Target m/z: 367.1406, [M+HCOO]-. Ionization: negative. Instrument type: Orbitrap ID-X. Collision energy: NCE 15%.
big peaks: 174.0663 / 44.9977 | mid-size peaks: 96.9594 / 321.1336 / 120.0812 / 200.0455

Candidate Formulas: C15H22ClF3N2 (+0.1 ppm), C18H18N4O2 (-1.8 ppm), C15H24F2O3S (+3.0 ppm), C12H23ClF4N2O (-3.4 ppm), C11H23FN6S2 (+4.4 ppm); 20 CHNOPSFCl formulas within 5 ppm
Formula: C18H18N4O2
Fragments: 321.1336 C18H17N4O2-; 200.0455 C10H6N3O2-; 174.0663 C9H8N3O-; 120.0812 C8H10N-
Smiles: Cc1cccc(NC(=O)Nc2c(C)nc3ccccn3c2=O)c1C
